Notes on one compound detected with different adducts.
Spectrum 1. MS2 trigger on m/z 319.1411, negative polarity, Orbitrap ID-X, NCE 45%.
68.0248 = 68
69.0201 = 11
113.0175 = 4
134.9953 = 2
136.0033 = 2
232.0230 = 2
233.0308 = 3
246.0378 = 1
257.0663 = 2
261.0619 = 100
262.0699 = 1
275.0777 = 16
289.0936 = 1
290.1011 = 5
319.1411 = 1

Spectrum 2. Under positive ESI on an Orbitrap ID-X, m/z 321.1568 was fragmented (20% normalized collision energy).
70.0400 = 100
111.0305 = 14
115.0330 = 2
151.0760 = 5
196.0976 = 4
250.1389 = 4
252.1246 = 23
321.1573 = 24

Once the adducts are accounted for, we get 320.1484 from 319.1411 as [M-H]-, 320.1495 from 321.1568 as [M+H]+.
FORMULA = C15H20N4O4
FRAGMENTS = from the [M-H]- precursor, 290.1011 C13H14N4O4-; 275.0777 C12H11N4O4-; 261.0619 C11H9N4O4-; 68.0248 C2H2N3-
SMILES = CCOc1cc(C(=O)Nn2cnnc2)cc(OCC)c1OCC
NAME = 3,4,5-triethoxy-N-(4H-1,2,4-triazol-4-yl)benzamide
